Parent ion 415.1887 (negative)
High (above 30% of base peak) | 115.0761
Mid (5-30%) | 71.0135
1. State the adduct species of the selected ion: [M+Cl]-
2. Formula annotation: C21H32O6
3. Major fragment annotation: 115.0761 C6H11O2-; 71.0135 C3H3O2-
4. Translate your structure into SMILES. CCCCCC(=O)OC1C=C2C(=O)OCC2(O)C2(C)CCC(O)C(C)(C)C12
5. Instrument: Orbitrap ID-X
6. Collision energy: NCE 60
